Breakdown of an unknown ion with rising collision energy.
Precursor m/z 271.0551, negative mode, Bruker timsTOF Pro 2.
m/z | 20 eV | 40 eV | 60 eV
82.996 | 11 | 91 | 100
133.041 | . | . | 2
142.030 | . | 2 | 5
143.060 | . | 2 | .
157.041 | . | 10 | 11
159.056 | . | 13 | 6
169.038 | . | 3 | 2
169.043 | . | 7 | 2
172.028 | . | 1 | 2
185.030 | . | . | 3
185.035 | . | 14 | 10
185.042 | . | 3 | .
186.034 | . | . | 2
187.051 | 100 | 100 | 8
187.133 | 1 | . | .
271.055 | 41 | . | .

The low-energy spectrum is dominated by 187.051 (C10H7N2O2-), the high-energy spectrum by 82.996 (C4H3S-).
adduct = [M-H]-
fragments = 187.051 C10H7N2O2-; 159.056 C9H7N2O-; 157.041 C9H5N2O-; 82.996 C4H3S-
formula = C14H12N2O2S
smiles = O=C1CCc2cc(NC(=O)c3cccs3)ccc2N1
